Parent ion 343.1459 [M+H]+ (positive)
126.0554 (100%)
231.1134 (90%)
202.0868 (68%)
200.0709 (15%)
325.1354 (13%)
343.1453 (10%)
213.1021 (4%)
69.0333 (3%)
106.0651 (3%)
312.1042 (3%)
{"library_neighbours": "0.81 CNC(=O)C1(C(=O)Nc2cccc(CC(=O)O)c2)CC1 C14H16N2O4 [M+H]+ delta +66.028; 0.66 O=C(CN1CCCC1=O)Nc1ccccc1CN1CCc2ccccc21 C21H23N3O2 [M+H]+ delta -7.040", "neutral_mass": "342.1380", "formula": "C19H19FN2O3", "precursor_ion": "C19H20FN2O3+", "fragments": "325.1354 C19H18FN2O2+, 213.1021 C13H13N2O+, 202.0868 C12H12NO2+, 200.0709 C12H10NO2+, 126.0554 C6H8NO2+", "neutral_losses": "H2O (water) to 325.1354", "groups": "amide, benzene ring, aryl fluoride", "name": "N1-{3-[(3-fluorophenoxy)methyl]phenyl}-N'1-methylcyclopropane-1,1-dicarboxamide", "smiles": "c1c(F)cccc1OCc1cccc(NC(=O)C2(C(=O)NC)CC2)c1", "instrument": "Bruker timsTOF Pro 2", "collision_energy": "20 eV", "ccs": "182.4"}
